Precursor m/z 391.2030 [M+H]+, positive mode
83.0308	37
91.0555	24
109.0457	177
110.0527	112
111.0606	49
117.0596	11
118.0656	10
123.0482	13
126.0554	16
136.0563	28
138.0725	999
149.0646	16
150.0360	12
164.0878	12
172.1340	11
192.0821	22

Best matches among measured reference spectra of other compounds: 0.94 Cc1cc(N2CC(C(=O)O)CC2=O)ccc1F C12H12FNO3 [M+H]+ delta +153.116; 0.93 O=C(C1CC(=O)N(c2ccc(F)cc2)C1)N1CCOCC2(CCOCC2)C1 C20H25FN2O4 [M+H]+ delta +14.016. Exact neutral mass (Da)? 390.1955. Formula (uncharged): C21H27FN2O4. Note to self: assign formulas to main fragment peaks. 138.0725 C8H9FN+; 110.0527 C7H7F+; 109.0457 C7H6F+. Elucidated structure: Cc1ccc(N2CC(C(=O)N3CCOCC4(CCOCC4)C3)CC2=O)cc1F. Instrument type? Bruker timsTOF Pro 2. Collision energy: 60 eV. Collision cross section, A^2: 195.4.
